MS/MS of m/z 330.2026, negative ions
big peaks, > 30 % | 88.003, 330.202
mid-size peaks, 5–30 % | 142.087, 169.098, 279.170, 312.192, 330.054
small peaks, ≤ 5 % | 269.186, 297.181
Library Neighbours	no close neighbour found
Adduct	[M-H]-
Neutral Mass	331.2107
Formula	C15H29N3O5
Precursor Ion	C15H28N3O5-
Fragments	279.170 C15H23N2O3-, 142.087 C7H12NO2-, 88.003 C2H2NO3-
Groups	amide, alcohol
Name	Marimastat
Smiles	CNC(=O)C(NC(=O)C(CC(C)C)C(O)C(=O)NO)C(C)(C)C
Instrument	Orbitrap ID-X
Collision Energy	20% (normalized)
